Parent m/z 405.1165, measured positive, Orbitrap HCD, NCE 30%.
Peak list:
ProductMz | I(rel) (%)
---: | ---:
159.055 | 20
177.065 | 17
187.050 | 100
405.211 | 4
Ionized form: [M+H]+
If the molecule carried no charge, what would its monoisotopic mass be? 404.1096
Which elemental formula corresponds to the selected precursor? C19H16F3N4O3+
Label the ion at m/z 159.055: C9H7N2O+
Provide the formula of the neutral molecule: C19H15F3N4O3
Present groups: amide, benzene ring, pyridine, pyrimidine, trifluoromethyl
What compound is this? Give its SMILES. O=C(Cn1cnc2ccccc2c1=O)N1CC(Oc2ccnc(C(F)(F)F)c2)C1
